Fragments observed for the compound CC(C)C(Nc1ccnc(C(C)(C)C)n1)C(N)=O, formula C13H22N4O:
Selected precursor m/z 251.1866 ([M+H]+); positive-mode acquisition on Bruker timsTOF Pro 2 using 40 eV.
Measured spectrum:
strong (>30%): 206.166 [C12H20N3+]
medium (5-30%): 152.119 [C8H14N3+] 176.119 [C10H14N3+] 190.135 [C11H16N3+] 191.142
weak (<5%): 94.066 106.066 [C7H8N+] 123.093 [C7H11N2+] 137.098 165.139 179.155
Ion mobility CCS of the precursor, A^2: 163.7
